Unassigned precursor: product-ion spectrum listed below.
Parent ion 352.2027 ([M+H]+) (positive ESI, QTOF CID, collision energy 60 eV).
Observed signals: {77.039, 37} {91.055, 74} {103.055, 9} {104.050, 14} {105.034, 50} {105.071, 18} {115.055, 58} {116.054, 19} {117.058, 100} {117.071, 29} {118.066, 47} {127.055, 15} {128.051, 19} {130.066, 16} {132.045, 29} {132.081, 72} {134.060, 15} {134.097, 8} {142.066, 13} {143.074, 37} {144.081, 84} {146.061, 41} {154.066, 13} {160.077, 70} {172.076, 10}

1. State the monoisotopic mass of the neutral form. 351.1947
2. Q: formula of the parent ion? C21H26N3O2+
3. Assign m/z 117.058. C8H7N+
4. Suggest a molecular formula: C21H25N3O2
5. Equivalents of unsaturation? 11
6. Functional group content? amide; aniline nitrogen; benzene ring; piperazine; morpholine
7. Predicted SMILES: O=C(c1ccccc1N1CCOCC1)N1CCN(c2ccccc2)CC1
